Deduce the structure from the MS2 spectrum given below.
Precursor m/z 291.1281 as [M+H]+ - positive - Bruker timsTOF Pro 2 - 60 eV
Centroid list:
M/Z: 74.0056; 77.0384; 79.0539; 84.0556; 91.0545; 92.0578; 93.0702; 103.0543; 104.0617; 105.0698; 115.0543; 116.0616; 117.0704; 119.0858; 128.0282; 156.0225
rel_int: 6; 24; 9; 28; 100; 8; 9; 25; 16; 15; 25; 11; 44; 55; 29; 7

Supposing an [M+H]+ ion, M works out to 291.1281 - 1.0073 = 290.1208 Da.
With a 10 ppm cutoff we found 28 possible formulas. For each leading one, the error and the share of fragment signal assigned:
C11H19FN4O2S -1.6 ppm, 94%
C14H18N4OS +2.4 ppm, 98%
C9H13F3N8 -2.4 ppm, 88%
C11H16F2N4O3 +6.1 ppm, 92%
Consensus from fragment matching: C14H18N4OS (+2.4 ppm error, RDBE 8).
How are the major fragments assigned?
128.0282 C4H6N3S+, loss of C10H13NO
119.0858 C9H11+, loss of C5H8N4OS
117.0704 C9H9+, loss of C5H10N4OS
115.0543 C9H7+, loss of C5H12N4OS
104.0617 C8H8+, loss of C6H11N4OS
103.0543 C8H7+, loss of C6H12N4OS
91.0545 C7H7+, loss of C7H12N4OS; benzyl/tropylium
84.0556 C3H6N3+, loss of C11H13NOS
77.0384 C6H5+, loss of C8H14N4OS; phenyl
This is 2-[(4-methyl-4H-1,2,4-triazol-3-yl)sulfanyl]-N-[2-(2-methylphenyl)ethyl]acetamide (C14H18N4OS): Cc1ccccc1CCNC(=O)CSc1nncn1C
